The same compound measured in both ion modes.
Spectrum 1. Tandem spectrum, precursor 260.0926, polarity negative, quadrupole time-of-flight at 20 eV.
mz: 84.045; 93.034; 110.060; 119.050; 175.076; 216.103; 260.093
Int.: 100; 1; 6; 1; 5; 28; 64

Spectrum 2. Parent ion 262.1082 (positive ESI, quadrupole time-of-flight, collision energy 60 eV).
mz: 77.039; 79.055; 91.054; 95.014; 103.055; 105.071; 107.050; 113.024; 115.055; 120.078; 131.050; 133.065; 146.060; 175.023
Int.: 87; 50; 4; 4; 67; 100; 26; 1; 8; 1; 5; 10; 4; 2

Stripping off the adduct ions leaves 261.0999 from 260.0926 as [M-H]-, 261.1009 from 262.1082 as [M+H]+.
1. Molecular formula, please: C14H15NO4
2. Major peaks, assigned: from the [M+H]+ precursor, 107.050 C7H7O+, 105.071 C8H9+, 103.055 C8H7+, 79.055 C6H7+, 77.039 C6H5+
3. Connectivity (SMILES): O=C(O)C1(C(=O)NC2COc3ccccc3C2)CC1
4. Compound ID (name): 1-[(3,4-dihydro-2H-1-benzopyran-3-yl)carbamoyl]cyclopropane-1-carboxylic acid
